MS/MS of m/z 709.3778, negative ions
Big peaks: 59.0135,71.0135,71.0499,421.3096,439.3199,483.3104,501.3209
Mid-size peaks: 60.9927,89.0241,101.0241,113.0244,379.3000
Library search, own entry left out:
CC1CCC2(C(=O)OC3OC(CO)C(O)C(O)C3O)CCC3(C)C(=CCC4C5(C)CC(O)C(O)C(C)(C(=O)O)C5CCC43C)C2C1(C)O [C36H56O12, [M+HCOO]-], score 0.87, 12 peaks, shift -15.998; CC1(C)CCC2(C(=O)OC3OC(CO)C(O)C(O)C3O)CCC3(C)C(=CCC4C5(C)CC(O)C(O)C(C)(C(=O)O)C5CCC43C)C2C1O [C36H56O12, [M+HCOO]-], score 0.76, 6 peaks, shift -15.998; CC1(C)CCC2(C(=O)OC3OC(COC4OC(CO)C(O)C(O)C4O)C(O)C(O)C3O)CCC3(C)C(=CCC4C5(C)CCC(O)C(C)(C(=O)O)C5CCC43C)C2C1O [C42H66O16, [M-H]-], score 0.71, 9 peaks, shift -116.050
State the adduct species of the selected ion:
[M+HCOO]-
Chemical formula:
C36H56O11
Which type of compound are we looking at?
Terpene glycosides
Natural-product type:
Terpenoids; Triterpenoids
List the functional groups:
carboxylic acid, ester, alcohol, glycoside
Can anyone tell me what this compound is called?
Ilexsaponin A1
Predicted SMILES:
CC1CCC2(C(=O)OC3OC(CO)C(O)C(O)C3O)CCC3(C)C(=CCC4C5(C)CCC(O)C(C)(C(=O)O)C5CCC43C)C2C1(C)O
MS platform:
Orbitrap ID-X
Collision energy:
60% (normalized)
